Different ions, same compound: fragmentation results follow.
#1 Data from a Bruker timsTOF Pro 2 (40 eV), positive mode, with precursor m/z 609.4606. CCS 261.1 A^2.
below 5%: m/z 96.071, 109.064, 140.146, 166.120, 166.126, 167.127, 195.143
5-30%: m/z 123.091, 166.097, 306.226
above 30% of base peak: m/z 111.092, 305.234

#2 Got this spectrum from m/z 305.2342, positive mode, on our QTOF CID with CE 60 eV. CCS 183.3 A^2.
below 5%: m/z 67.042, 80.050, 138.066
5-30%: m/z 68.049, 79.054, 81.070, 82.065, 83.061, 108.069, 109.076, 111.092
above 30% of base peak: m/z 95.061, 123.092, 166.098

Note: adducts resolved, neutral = 304.2267 from 609.4606 as [2M+H]+, 304.2269 from 305.2342 as [M+H]+.
1. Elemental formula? C17H28N4O
2. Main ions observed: from the [M+H]+ precursor, 166.098 C8H12N3O+, 123.092 C7H11N2+, 111.092 C6H11N2+, 109.076 C6H9N2+, 95.061 C5H7N2+
3. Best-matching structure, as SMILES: CCc1nn(C)cc1CNC(=O)N1CC(C)C2CCCCC21
4. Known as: N-[(3-ethyl-1-methyl-1H-pyrazol-4-yl)methyl]-3-methyl-octahydro-1H-indole-1-carboxamide
